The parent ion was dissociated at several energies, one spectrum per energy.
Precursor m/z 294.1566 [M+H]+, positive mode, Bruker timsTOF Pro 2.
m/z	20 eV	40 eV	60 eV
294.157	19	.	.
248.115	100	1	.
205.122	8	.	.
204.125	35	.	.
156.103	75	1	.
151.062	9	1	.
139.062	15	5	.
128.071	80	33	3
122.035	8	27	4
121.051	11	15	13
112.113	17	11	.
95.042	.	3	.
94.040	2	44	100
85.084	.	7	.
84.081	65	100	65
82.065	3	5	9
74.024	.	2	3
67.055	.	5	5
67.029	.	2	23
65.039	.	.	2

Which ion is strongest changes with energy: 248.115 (C11H14N5O2+) at the low end, 94.040 (C4H4N3+) at the high end.
Anyone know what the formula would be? C13H19N5O3. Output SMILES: CCOC(=O)N1CCC(NC(=O)c2nccnc2N)CC1.
